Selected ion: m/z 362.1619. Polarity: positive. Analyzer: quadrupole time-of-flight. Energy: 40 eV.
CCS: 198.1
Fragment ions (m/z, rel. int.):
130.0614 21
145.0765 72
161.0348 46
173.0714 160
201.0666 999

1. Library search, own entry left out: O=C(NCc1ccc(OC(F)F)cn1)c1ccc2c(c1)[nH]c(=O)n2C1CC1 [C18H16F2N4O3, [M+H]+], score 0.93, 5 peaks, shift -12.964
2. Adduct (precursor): [M+H]+
3. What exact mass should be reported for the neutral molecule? 361.1539
4. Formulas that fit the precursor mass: C9H22ClF2N9O2 (-1.9 ppm), C20H19N5O2 (+2.1 ppm), C16H27NO6S (-3.6 ppm), C12H26F2N3O5P (-8.8 ppm); 66 CHNOPSFCl formulas within 10 ppm
5. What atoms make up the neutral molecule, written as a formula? C20H19N5O2
6. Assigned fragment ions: 201.0666 C11H9N2O2+, 173.0714 C10H9N2O+, 161.0348 C8H5N2O2+, 145.0765 C9H9N2+
7. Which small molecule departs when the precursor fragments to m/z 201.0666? C9H11N3
8. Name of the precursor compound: 1-cyclopropyl-N-[(5-methyl-1H-1,3-benzodiazol-2-yl)methyl]-2-oxo-2,3-dihydro-1H-1,3-benzodiazole-5-carboxamide
9. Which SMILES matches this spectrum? Cc1ccc2[nH]c(CNC(=O)c3ccc4c(c3)[nH]c(=O)n4C3CC3)nc2c1
